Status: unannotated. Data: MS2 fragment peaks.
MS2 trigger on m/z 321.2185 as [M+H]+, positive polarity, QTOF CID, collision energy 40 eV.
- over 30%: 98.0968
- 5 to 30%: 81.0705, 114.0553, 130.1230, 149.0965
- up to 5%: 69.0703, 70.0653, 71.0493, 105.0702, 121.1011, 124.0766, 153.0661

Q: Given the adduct [M+H]+, what is the neutral mass? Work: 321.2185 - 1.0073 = 320.2112 Da.
For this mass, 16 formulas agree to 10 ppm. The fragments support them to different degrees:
C15H29FN2O4 +0.3 ppm, 87%
C18H28N2O3 +3.8 ppm, 98%
C12H29N6O2P +7.1 ppm, 88%
C11H25FN8O2 +8.7 ppm, 88%
Since C18H28N2O3 explains more fragment intensity than any rival, it was chosen (+3.8 ppm, RDBE 6).
Breaking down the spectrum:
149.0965 C10H13O+, loss of C8H16N2O2
130.1230 C7H16NO+, loss of C11H13NO2
114.0553 C5H8NO2+, loss of C13H21NO
98.0968 C6H12N+, loss of C12H17NO3
81.0705 C6H9+, loss of C12H20N2O3
71.0493 C4H7O+, loss of C14H22N2O2
69.0703 C5H9+, loss of C13H20N2O3
Rough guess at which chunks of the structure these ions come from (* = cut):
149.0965 *CCc1cc(C)c(O)c(C)c1
130.1230 *N1CCC(OC)CC1C
98.0968 *C1CCN(*)C(C)C1
Final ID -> COC1CCN(C(=O)NCCc2cc(C)c(O)c(C)c2)C(C)C1 | C18H28N2O3
